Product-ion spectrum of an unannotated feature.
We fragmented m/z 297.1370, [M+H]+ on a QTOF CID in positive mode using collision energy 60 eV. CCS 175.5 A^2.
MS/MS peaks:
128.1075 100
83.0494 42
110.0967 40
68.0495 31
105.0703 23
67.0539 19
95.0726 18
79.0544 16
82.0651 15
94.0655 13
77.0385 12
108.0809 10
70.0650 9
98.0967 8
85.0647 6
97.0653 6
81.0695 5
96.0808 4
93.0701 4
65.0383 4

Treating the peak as [M+H]+ leaves a neutral of 297.1370 - 1.0073 = 296.1297 Da.
Mass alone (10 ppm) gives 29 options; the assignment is C15H21ClN2O2, error +1.9 ppm, RDBE 6.
So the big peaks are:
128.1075 C7H14NO+, loss of C8H8ClNO
110.0967 C7H12N+, loss of C8H10ClNO2
105.0703 C8H9+, loss of C7H13ClN2O2
95.0726 C6H9N+, loss of C9H13ClNO2
83.0494 C5H7O+, loss of C10H15ClN2O
68.0495 C4H6N+, loss of C11H16ClNO2
67.0539 C5H7+, loss of C10H15ClN2O2
On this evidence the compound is N-(4-chlorophenyl)-3-[4-(hydroxymethyl)piperidin-1-yl]propanamide (C15H21ClN2O2), SMILES O=C(CCN1CCC(CO)CC1)Nc1ccc(Cl)cc1.
